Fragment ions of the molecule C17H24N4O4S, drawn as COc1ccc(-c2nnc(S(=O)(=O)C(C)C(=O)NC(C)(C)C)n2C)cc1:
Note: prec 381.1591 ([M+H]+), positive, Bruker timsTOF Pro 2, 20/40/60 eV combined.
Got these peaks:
mz: 133.0528 134.0604 135.0458 147.0795 148.0764 149.0749 175.0750 190.0983 203.0818 216.1135 236.0498 244.1082 261.1343 308.0705 325.0966 381.1595
Intensity: 0.078 0.288 0.260 0.125 0.337 0.083 0.176 1.000 0.080 0.176 0.124 0.060 0.073 0.296 0.568 0.945
